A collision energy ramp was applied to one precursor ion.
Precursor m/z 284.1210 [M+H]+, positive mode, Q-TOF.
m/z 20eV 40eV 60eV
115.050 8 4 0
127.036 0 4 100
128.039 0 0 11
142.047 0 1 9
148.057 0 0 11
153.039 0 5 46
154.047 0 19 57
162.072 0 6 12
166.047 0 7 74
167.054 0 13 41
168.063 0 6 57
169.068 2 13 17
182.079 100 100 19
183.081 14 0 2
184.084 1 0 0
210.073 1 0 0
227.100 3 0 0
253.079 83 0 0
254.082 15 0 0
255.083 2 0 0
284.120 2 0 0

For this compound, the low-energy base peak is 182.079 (C10H10F2N+) and the high-energy base peak is 127.036 (C7H5F2+).
1. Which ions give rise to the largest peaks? 253.079 C12H11F2N2O2+, 182.079 C10H10F2N+, 168.063 C9H8F2N+, 167.054 C9H7F2N+, 166.047 C9H6F2N+, 154.047 C8H6F2N+, 153.039 C8H5F2N+, 127.036 C7H5F2+
2. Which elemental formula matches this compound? C13H15F2N3O2
3. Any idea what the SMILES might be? CNC(=O)NC(=O)CN1CCCc2cc(F)c(F)cc21
